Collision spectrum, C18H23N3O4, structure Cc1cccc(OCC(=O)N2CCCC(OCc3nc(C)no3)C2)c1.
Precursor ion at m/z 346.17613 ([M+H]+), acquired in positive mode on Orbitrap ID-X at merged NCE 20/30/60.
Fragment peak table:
++ [5-30%]	70.06480, 82.06476, 83.07252, 119.06004, 125.08317, 210.12395
+++ [above 30% of base peak]	84.08042, 91.05382, 93.06951, 96.08037, 109.06435, 112.11179, 121.06444, 204.13850, 232.13374, 346.17733
